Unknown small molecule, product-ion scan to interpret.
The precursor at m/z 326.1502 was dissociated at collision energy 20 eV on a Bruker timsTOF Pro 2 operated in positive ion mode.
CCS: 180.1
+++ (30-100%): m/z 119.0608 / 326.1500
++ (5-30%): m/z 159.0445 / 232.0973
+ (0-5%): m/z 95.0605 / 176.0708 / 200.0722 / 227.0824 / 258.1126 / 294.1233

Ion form [M+H]+; neutral M computed as 326.1502 - 1.0073 = 325.1429.
formula_candidates=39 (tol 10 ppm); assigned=C18H19N3O3; error=+0.9 ppm; rdbe=11
With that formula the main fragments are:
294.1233 C17H16N3O2+, loss of methanol (CH4O)
258.1126 C15H16NO3+, loss of C3H4N2
232.0973 C13H14NO3+, loss of C5H6N2
159.0445 C10H7O2+, loss of C8H13N3O
119.0608 C7H7N2+, loss of C11H13NO3
Structure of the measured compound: 2-[(4R)-4-methoxy-1-(7-methyl-1-benzofuran-2-carbonyl)pyrrolidin-2-yl]-1H-imidazole, C18H19N3O3, C1(c2ncc[nH]2)CC(OC)CN1C(=O)c1cc2cccc(C)c2o1.
